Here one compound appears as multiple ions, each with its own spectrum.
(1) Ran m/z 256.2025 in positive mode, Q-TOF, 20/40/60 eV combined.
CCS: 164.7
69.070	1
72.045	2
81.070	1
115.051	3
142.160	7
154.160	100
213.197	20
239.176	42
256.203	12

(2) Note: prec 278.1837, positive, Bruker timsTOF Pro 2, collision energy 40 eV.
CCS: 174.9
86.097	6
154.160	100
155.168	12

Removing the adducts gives 255.1952 from 256.2025 as [M+H]+, 255.1945 from 278.1837 as [M+Na]+.
What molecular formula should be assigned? C13H25N3O2
Fragment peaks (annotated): from the [M+H]+ precursor, 239.176 C13H23N2O2+; 213.197 C12H25N2O+; 154.160 C10H20N+; 142.160 C9H20N+; 115.051 C4H7N2O2+
Structure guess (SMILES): CCCC1CCCN(CCC(=O)NC(N)=O)CC1
